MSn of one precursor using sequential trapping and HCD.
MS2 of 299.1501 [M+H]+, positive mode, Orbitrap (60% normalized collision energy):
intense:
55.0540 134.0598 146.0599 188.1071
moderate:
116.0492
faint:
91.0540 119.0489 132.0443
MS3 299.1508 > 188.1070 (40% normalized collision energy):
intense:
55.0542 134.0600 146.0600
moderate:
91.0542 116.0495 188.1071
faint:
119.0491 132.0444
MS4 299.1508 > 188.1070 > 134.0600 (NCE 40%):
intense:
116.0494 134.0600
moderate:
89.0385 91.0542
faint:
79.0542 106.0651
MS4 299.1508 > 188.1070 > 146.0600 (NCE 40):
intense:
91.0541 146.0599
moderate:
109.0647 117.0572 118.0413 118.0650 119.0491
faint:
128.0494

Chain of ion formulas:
C16H19N4O2+ -(C4H5N3O)-> C12H14NO+ -(C4H6)-> C8H8NO+
C16H19N4O2+ -(C4H5N3O)-> C12H14NO+ -(C3H6)-> C9H8NO+
1. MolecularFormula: C16H18N4O2
2. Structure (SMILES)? CC(C)C(C(=O)Nc1cn[nH]c1)N1Cc2ccccc2C1=O
